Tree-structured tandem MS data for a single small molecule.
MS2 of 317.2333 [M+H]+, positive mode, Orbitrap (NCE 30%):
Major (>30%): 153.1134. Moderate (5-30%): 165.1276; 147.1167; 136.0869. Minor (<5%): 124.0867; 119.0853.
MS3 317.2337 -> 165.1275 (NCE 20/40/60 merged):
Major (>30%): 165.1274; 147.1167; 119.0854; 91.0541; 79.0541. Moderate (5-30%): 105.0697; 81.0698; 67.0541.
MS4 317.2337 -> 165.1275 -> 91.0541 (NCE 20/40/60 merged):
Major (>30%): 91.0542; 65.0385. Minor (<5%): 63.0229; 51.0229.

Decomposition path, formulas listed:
C18H29N4O+ -(C7H12N4)-> C11H17O+
Molecular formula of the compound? C18H28N4O. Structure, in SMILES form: Cn1nc(C2CC2)nc1CNC1(CO)C2CC3CC(C2)CC1C3.
